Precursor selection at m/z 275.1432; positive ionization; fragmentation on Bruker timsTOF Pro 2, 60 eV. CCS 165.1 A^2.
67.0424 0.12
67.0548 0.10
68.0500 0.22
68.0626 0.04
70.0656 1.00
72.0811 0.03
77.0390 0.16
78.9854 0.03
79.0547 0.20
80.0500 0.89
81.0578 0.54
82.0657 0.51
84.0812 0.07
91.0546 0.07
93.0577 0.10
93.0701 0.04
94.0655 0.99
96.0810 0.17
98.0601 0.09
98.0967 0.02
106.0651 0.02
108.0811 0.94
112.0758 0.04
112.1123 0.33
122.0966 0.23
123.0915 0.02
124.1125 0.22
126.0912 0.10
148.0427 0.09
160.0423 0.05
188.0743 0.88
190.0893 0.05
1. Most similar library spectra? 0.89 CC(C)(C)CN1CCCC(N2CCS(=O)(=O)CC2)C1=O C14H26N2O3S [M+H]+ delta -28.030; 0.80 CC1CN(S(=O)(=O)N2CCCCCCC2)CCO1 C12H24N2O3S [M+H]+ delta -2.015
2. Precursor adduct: [M+H]+
3. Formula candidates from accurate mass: C10H16F2N6O (+2.0 ppm), C12H22N2O3S (+3.0 ppm), C17H19FO2 (-3.6 ppm), C10H19FN6S (-6.1 ppm), C9H20F2N2O5 (+6.9 ppm); 17 CHNOPSFCl formulas within 10 ppm
4. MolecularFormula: C12H22N2O3S
5. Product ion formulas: 188.0743 C8H14NO2S+, 112.1123 C7H14N+, 108.0811 C7H10N+, 94.0655 C6H8N+, 82.0657 C5H8N+, 81.0578 C5H7N+, 80.0500 C5H6N+, 70.0656 C4H8N+
6. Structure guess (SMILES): N1(C(C)C)CCCC(N2CCS(=O)(=O)CC2)C1=O
